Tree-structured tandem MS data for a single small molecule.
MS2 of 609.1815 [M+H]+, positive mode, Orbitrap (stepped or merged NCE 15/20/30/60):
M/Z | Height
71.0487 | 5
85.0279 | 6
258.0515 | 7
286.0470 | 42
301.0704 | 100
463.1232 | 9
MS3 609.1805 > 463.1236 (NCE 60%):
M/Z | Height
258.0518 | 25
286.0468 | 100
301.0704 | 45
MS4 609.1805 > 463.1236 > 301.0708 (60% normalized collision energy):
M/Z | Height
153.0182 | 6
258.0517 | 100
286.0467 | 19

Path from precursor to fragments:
C28H33O15+ -(C6H10O4)-> C22H23O11+ -(C6H10O5)-> C16H13O6+
Question: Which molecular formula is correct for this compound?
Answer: C28H32O15
Question: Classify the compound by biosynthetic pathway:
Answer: Shikimates and Phenylpropanoids; Flavonoids
Question: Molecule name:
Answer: diosmin
Question: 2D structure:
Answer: COc1ccc(-c2cc(=O)c3c(O)cc(OC4OC(COC5OC(C)C(O)C(O)C5O)C(O)C(O)C4O)cc3o2)cc1O
